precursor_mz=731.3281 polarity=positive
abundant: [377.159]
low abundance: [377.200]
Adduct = [2M+Na]+
Formula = C19H22N4O3
Instrument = Bruker timsTOF Pro 2
Collision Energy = 60 eV
Ccs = 267.1
